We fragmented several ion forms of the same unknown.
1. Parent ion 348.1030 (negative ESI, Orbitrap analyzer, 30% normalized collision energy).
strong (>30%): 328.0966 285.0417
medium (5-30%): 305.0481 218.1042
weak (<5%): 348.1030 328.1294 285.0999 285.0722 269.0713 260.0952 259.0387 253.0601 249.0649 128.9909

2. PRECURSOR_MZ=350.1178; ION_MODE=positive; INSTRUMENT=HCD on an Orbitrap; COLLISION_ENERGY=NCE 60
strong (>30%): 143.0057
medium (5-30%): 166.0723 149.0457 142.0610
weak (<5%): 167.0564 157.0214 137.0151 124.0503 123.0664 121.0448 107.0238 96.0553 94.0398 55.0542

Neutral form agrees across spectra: 349.1103 from 348.1030 as [M-H]-, 349.1105 from 350.1178 as [M+H]+.
{"formula": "C16H17ClFN5O", "fragments": "from the [M-H]- precursor, 328.0966 C16H15ClN5O-; 305.0481 C13H9ClFN5O-; 285.0417 C13H8ClN5O-; 218.1042 C10H12N5O-", "smiles": "CC(C)C(Nc1nc2c(cnn2C)c(=O)[nH]1)c1ccc(Cl)cc1F"}
